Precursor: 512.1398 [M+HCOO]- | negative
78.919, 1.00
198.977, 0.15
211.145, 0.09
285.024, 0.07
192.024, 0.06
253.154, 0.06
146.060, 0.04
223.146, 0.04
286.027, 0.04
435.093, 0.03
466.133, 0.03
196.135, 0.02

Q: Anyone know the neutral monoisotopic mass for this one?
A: 467.1420
Q: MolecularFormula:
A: C21H30BrN3O4
Q: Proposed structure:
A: CNC(=O)CN(Cc1cc(OC)ccc1Br)C(=O)CCC1CCN(C(C)=O)CC1
Q: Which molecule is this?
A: 3-(1-acetylpiperidin-4-yl)-N-[(2-bromo-5-methoxyphenyl)methyl]-N-[(methylcarbamoyl)methyl]propanamide
Q: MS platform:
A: Bruker timsTOF Pro 2
Q: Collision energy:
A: 40 eV
Q: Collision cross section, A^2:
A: 215.0
